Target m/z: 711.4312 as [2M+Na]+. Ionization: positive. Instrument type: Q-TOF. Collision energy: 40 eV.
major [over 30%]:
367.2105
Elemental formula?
C19H28N4O2
Degrees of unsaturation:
8
